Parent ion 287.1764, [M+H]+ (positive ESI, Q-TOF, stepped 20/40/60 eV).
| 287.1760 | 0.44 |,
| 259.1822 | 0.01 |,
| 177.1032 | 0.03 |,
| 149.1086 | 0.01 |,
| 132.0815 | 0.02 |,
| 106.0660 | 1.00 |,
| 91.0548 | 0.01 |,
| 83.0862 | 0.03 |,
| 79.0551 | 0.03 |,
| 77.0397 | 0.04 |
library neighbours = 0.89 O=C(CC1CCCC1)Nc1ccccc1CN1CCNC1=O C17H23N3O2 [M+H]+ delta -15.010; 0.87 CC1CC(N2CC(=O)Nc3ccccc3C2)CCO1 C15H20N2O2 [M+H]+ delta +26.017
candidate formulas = C12H25F3N2S (+0.2 ppm), C10H22N8S (+1.1 ppm), C15H27O3P (-2.3 ppm), C17H22N2O2 (+3.5 ppm); 17 CHNOPSFCl formulas within 10 ppm
formula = C17H22N2O2
fragments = 106.0660 C7H8N+; 77.0397 C6H5+
diagnostic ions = 77.0397 = phenyl
rdbe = 8
name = 4-(2,4-dimethylpent-4-enoyl)-3-methyl-2,3,4,5-tetrahydro-1H-1,4-benzodiazepin-2-one
smiles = C=C(C)CC(C)C(=O)N1Cc2ccccc2NC(=O)C1C
